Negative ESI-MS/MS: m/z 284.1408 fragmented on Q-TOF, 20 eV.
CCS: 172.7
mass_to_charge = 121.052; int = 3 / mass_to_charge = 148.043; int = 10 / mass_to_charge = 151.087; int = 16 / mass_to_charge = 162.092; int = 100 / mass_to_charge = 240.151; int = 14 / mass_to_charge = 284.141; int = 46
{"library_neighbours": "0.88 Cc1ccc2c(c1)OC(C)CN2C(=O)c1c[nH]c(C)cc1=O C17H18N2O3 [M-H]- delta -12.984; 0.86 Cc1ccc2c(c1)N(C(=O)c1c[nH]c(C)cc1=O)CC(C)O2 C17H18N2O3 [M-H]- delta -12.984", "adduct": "[M-H]-", "neutral_mass": "285.1477", "candidate_formulas": "C8H21ClFN7O (+0.2 ppm), C16H19N3O2 (+1.2 ppm), C13H23ClF3N (+3.4 ppm), C9H16FN9O (+6.6 ppm); 22 CHNOPSFCl formulas within 10 ppm", "formula": "C16H19N3O2", "rdbe": "9", "smiles": "CCc1cc(C(=O)N2CC(C)Oc3cc(C)ccc32)[nH]n1", "name": "4-(3-ethyl-1H-pyrazole-5-carbonyl)-2,7-dimethyl-3,4-dihydro-2H-1,4-benzoxazine"}
